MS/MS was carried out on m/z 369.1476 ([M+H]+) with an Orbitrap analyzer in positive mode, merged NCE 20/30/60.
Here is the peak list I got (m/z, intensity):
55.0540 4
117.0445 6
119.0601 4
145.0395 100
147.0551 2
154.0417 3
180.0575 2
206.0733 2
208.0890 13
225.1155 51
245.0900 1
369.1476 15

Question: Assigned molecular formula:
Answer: C20H21ClN4O
Question: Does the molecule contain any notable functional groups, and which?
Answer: amide; aniline nitrogen; benzene ring; pyridine; pyrrolidine; aryl chloride
Question: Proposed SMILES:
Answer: c12ncccc1c(C(=O)NCC1CCN(c3cc(Cl)ccc3C)C1)c[nH]2
